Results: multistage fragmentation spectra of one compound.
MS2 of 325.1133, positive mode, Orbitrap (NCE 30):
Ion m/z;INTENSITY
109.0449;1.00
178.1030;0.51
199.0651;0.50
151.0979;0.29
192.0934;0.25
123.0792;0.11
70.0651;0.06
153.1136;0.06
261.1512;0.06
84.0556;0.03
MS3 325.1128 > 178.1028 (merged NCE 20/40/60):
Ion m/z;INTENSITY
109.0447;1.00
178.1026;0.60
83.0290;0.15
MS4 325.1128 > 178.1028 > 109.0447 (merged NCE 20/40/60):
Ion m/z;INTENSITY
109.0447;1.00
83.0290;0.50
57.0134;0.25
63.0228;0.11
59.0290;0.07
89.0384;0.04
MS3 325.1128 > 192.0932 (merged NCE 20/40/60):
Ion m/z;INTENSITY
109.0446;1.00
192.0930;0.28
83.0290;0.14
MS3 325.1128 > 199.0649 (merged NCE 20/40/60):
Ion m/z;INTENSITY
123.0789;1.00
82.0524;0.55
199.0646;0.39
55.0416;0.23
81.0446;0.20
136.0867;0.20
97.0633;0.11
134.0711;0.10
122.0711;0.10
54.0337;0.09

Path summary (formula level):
C14H18FN4O2S+ -(C7H7FO)-> C7H11N4OS+
ADDUCT: [M+H]+
FORMULA: C14H17FN4O2S
SMILES: Cc1nc(C2CCCN2S(=O)(=O)Cc2cccc(F)c2)n[nH]1
NAME: 3-{1-[(3-FLUOROPHENYL)METHANESULFONYL]PYRROLIDIN-2-YL}-5-METHYL-4H-1,2,4-TRIAZOLE
